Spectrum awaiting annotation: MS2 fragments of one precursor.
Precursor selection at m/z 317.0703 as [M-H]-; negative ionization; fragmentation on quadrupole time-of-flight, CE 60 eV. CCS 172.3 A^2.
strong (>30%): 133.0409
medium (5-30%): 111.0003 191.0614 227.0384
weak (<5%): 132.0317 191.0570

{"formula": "C16H15ClN2O3", "smiles": "c1cc(C(=O)Nc2ccccc2NC(=O)COC)ccc1Cl"}
